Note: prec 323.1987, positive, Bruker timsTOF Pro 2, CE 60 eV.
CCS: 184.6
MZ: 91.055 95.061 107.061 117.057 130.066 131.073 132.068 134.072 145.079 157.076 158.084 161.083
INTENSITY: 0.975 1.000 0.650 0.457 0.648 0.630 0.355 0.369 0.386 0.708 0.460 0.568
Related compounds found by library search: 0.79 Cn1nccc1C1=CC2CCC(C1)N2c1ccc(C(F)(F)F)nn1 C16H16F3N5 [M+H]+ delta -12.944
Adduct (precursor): [M+H]+
Formula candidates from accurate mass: C18H22N6 (+2.6 ppm), C22H26O2 (-5.8 ppm), C15H28F2N2OS (+7.4 ppm); 25 CHNOPSFCl formulas within 10 ppm
Formula: C18H22N6
What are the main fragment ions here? 157.076 C10H9N2+, 107.061 C6H7N2+, 91.055 C7H7+
Proposed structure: Cn1nccc1C1=CC2CCC(C1)N2c1cc(NC2CC2)ncn1
